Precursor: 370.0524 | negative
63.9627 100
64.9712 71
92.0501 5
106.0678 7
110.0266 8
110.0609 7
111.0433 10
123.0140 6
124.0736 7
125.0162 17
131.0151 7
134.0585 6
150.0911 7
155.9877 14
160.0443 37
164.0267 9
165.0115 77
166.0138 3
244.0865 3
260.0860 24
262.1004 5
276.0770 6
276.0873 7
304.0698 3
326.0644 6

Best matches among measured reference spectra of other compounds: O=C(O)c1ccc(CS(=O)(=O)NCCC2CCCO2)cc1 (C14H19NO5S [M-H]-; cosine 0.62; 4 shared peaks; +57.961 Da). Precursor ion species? [M-H]-. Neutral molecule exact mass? 371.0594. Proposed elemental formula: C16H18ClNO5S. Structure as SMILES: O=C(O)C1CCS(=O)(=O)C12CN(C(=O)CCc1ccccc1Cl)C2. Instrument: Bruker timsTOF Pro 2. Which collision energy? 40 eV. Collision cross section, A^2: 180.0.
